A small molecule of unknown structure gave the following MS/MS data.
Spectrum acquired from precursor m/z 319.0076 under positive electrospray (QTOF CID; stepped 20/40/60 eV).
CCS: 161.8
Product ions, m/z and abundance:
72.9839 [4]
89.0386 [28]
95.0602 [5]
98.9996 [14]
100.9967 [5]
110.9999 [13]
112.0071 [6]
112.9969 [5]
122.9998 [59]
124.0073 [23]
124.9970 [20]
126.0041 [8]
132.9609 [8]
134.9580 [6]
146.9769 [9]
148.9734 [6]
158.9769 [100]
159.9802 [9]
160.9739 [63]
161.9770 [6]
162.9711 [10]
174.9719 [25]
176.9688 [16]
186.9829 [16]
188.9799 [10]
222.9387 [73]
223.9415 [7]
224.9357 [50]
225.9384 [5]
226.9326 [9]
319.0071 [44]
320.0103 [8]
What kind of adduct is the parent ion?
[M+H]+
Formula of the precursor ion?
C12H13Cl2N2O2S+
Dominant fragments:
222.9387 C7H5Cl2O2S+; 158.9769 C7H5Cl2+; 122.9998 C7H4Cl+
m/z 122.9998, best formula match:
C7H4Cl+
From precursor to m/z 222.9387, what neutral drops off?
C5H8N2
Which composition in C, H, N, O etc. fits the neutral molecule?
C12H12Cl2N2O2S
functional_groups:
benzene ring; pyrazole; aryl chloride
Suggested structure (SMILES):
Cc1cc(C)n(S(=O)(=O)c2cc(C)c(Cl)cc2Cl)n1
